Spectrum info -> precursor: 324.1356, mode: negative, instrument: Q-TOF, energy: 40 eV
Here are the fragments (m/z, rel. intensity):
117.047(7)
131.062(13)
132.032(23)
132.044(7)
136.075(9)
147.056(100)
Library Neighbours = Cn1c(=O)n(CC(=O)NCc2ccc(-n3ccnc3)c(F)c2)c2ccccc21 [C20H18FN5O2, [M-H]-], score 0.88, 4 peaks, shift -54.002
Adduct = [M-H]-
Neutral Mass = 325.1426
Formula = C18H19N3O3
Fragments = 147.056 C8H7N2O-, 132.032 C7H4N2O-, 131.062 C8H7N2-, 117.047 C7H5N2-
Groups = amide, alcohol, benzene ring, imidazole
Smiles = n1(C)c(=O)n(CC(=O)Nc2ccc(CCO)cc2)c2ccccc21
